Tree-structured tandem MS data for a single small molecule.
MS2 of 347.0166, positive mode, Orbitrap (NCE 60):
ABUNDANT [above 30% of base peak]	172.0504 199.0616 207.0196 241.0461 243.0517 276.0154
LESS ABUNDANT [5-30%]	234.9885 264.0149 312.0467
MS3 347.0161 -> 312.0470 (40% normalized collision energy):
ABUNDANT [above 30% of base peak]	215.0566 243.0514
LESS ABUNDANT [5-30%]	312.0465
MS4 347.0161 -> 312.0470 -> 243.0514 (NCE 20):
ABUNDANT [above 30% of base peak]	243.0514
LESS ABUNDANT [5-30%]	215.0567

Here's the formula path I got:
C12H7ClF3N4O3+ -(Cl)-> C12H7F3N4O3+ -(CF3)-> C11H7N4O3+
{"adduct": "[M+H]+", "formula": "C12H6ClF3N4O3", "smiles": "O=C(O)c1cnn(-c2nc3cc(OC(F)(F)F)c(Cl)cc3[nH]2)c1"}
